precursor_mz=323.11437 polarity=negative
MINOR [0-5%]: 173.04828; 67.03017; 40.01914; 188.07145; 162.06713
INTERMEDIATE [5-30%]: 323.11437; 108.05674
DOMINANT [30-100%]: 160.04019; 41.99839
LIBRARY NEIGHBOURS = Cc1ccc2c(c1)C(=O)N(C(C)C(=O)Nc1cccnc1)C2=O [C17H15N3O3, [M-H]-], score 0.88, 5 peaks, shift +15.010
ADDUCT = [M-H]-
FORMULA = C17H16N4O3
PRECURSOR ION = C17H15N4O3-
FRAGMENTS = 173.04828 C10H7NO2-, 160.04019 C9H6NO2-, 108.05674 C5H6N3-, 67.03017 C3H3N2-, 41.99839 CNO-
DIAGNOSTIC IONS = 41.99839 = cyanate
GROUPS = amide, imide, benzene ring, pyrimidine
SMILES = Cc1ccc2c(c1)C(=O)N(C(C)C(=O)Nc1ccnc(C)n1)C2=O
INSTRUMENT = Orbitrap ID-X, MSn scans merged into one pseudo-MS2
COLLISION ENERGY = stepped or merged NCE 20/30/40/60
